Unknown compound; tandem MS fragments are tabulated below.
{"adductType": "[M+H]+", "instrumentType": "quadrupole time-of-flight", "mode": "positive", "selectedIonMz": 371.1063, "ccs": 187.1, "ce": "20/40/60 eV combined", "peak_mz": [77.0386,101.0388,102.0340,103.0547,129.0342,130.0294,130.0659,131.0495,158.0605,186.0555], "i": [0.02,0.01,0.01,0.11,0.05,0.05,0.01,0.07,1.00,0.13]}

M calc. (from [M+H]+): 371.1063 - 1.0073 = 370.0990 Da
Formula: C19H18N2O4S, +0.8 ppm, RDBE 12 (one of 138 candidates at 10 ppm).
Explained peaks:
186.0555 C11H8NO2+, loss of C8H11NO2S
158.0605 C10H8NO+, loss of C9H11NO3S
131.0495 C9H7O+, loss of C10H12N2O3S
130.0294 C8H4NO+, loss of C11H15NO3S
129.0342 C9H5O+, loss of C10H14N2O3S
103.0547 C8H7+, loss of C11H12N2O4S
Bond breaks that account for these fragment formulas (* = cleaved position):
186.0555 *C(=O)CN1C(=C)c2ccccc2C1=O
158.0605 *CN1C(=C)c2ccccc2C1=O
131.0495 *C(=C)c1ccccc1C(*)=O
130.0294 *CC(=O)Nc1ccc(*)cc1
Conclusion: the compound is C=C1c2ccccc2C(=O)N1CC(=O)Nc1ccc(S(=O)(=O)CC)cc1, formula C19H18N2O4S.
